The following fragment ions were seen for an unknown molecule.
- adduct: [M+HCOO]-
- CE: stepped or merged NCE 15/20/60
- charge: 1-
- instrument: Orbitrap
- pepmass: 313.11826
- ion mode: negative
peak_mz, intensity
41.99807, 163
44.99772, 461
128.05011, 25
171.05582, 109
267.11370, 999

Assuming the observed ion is [M+HCOO]-, M is 313.11826 - 44.9982 = 268.1201 Da.
Tolerance 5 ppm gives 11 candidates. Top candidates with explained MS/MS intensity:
C9H13FN8O +1.6 ppm, 43%
C13H20ClF3 -1.9 ppm, 83%
C16H16N2O2 -4.2 ppm, 100%
C7H18FN6O2P -4.6 ppm, 100%
C14H15F3N2 +4.9 ppm, 43%
Coverage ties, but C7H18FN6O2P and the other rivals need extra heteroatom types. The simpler C16H16N2O2 is right (-4.2 ppm; RDBE 10).
So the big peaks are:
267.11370 C16H15N2O2-, loss of formic acid from the adduct (CH2O2)
171.05582 C10H7N2O-, loss of C7H10O3
41.99807 CNO-, loss of C16H17NO3; cyanate
Assigned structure O=C(NC1C=CC(CO)C1)c1cccc2cnccc12; molecular formula C16H16N2O2.
